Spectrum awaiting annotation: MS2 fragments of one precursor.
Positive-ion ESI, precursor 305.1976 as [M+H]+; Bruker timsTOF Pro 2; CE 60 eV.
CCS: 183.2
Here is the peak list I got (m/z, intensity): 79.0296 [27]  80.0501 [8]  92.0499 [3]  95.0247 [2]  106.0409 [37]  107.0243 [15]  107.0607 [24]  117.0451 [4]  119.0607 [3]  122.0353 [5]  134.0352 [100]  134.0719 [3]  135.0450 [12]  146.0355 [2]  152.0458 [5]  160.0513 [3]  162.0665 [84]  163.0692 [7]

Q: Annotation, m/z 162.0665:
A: C8H8N3O+
Q: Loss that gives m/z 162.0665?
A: C8H17NO
Q: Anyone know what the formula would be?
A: C16H24N4O2
Q: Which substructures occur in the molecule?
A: urea; morpholine; pyrimidine
Q: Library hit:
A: N-(2-cyclopropylpyrimidin-5-yl)-2,2,6,6-tetramethylmorpholine-4-carboxamide
Q: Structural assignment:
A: CC1(C)CN(C(=O)Nc2cnc(C3CC3)nc2)CC(C)(C)O1
